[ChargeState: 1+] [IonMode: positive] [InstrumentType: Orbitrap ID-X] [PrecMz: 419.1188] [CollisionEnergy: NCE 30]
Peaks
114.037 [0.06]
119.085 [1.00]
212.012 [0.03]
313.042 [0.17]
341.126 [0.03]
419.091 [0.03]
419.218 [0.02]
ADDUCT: [M+H]+
CANDIDATE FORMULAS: C13H24ClF5N2O3S (-0.3 ppm), C21H20ClF5O (-1.8 ppm), C21H21Cl2FN4 (-2.9 ppm), C19H22N4O3S2 (-4.3 ppm); 117 CHNOPSFCl formulas within 5 ppm
FORMULA: C19H22N4O3S2
SMILES: c1(C)ccc(C)cc1Cn1nc2ccc(S(=O)(=O)N3CCSCC3)cn2c1=O
